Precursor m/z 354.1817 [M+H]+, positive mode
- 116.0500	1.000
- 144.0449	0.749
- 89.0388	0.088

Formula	C20H23N3O3
Fragments	144.0449 C9H6NO+; 116.0500 C8H6N+; 89.0388 C7H5+
Smiles	Cc1ccc(C(CNC(=O)c2ccc3cc[nH]c3c2)N2CCOCC2)o1
Instrument	Bruker timsTOF Pro 2
Collision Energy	60 eV
Ccs	188.3
